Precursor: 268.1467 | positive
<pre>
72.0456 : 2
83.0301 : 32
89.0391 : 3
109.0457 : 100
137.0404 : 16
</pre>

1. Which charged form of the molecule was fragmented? [M+H]+
2. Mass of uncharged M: 267.1383
3. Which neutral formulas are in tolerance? C15H22ClNO (+1.6 ppm), C11H23FNO3P (-2.0 ppm), C13H18FN3O2 (+4.2 ppm), C10H22FN3O2S (-8.4 ppm), C16H17N3O (+8.5 ppm); 11 CHNOPSFCl formulas within 10 ppm
4. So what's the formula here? C13H18FN3O2
5. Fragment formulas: 137.0404 C8H6FO+; 109.0457 C7H6F+
6. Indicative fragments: 109.0457 = fluorobenzyl
7. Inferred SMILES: c1c(F)ccc(C(=O)NCCNC(=O)N(C)C)c1C
8. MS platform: Bruker timsTOF Pro 2
9. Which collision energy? 60 eV
